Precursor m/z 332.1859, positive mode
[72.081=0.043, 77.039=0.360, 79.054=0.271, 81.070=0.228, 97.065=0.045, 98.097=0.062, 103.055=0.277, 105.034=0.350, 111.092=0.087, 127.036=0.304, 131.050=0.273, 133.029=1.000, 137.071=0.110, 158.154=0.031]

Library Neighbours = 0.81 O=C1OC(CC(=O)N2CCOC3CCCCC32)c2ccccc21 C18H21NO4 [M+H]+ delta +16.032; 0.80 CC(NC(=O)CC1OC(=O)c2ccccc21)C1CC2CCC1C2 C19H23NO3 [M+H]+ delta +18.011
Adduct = [M+H]+
Neutral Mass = 331.1784
Candidate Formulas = C19H25NO4 (+0.8 ppm), C13H26N5O3P (+3.9 ppm), C14H25F4NO3 (+4.7 ppm), C19H26ClN3 (-8.8 ppm); 27 CHNOPSFCl formulas within 10 ppm
Formula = C19H25NO4
Diagnostic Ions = 105.034 = benzoyl; 77.039 = phenyl
Smiles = CCCN(CC1CCCCO1)C(=O)CC1OC(=O)c2ccccc21
Name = N-[(oxan-2-yl)methyl]-2-(3-oxo-1,3-dihydro-2-benzofuran-1-yl)-N-propylacetamide
Instrument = Bruker timsTOF Pro 2
Collision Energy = 60 eV
Ccs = 174.5
